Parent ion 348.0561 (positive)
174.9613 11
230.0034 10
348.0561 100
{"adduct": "[M+H]+", "candidate_formulas": "C12H13NO11 (-0.1 ppm), C12H4F3N9O (-0.8 ppm), C13H12ClF2N3O4 (+1.1 ppm), C16H14ClN3O2S (-2.0 ppm), C9H17Cl2FN5O2P (+2.1 ppm); 54 CHNOPSFCl formulas within 5 ppm", "formula": "C16H14ClN3O2S", "fragments": "230.0034 C9H9ClNO2S+, 174.9613 C6H4ClO2S+", "groups": "sulfonamide; benzene ring; imidazole; aryl chloride", "smiles": "O=S(=O)(c1ccccc1Cl)N1CC(n2cnc3ccccc32)C1", "instrument": "Orbitrap ID-X", "collision_energy": "20% (normalized)"}
